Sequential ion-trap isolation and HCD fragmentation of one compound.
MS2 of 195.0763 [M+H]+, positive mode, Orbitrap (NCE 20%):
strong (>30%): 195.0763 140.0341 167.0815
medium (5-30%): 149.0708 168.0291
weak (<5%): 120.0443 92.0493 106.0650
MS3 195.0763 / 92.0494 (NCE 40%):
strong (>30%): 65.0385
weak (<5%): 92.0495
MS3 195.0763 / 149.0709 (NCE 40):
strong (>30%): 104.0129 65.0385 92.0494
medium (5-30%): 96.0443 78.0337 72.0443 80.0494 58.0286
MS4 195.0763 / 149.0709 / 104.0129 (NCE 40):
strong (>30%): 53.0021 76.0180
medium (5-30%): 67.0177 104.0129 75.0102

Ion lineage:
C9H11N2O3+, minus C3H5NO3 gives C6H6N+
C9H11N2O3+, minus CH2O2 gives C8H9N2O+, minus C2H7N gives C6H2NO+
1. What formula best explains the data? C9H10N2O3
2. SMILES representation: CN(C)C(=O)c1cccc(C(=O)O)n1
